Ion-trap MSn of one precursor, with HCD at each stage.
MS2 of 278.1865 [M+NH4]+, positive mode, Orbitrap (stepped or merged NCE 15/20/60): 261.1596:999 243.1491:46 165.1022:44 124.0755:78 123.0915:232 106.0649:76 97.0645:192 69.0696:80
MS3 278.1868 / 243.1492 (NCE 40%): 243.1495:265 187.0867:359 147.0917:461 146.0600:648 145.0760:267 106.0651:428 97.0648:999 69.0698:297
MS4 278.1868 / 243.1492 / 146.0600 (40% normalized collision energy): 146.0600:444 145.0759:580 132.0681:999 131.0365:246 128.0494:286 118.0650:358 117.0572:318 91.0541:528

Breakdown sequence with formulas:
C15H24N3O2+, minus H5NO gives C15H19N2O+, minus C6H11N gives C9H8NO+
What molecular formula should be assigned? C15H20N2O2. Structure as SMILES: c1(NC(C)=O)cccc(NC(=O)C2CC2(C)C)c1C.
